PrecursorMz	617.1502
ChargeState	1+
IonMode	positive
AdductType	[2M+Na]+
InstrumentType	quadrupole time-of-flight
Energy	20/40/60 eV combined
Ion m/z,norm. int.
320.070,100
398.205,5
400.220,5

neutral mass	297.0801
formula	C17H12FNO3
